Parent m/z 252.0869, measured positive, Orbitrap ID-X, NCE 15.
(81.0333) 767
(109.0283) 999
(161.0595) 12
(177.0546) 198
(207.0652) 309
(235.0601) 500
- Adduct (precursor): [M+NH4]+
- Which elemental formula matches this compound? C12H10O5
- Fragment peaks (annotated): 235.0601 C12H11O5+; 207.0652 C11H11O4+; 177.0546 C10H9O3+; 109.0283 C6H5O2+; 81.0333 C5H5O+
- Which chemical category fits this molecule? Organic oxygen compounds > Organooxygen compounds
- Tentative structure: O=Cc1ccc(COCc2ccc(C=O)o2)o1
- What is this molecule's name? Cirsiumaldehyde
